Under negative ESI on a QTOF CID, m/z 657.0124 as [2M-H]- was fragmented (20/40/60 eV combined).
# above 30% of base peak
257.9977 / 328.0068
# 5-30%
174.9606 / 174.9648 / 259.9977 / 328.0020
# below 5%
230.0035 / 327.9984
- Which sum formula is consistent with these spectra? C11H11ClF3NO3S
- What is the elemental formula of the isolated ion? C22H21Cl2F6N2O6S2-
- What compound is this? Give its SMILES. c1ccc(S(=O)(=O)N2CCC(O)(C(F)(F)F)C2)cc1Cl
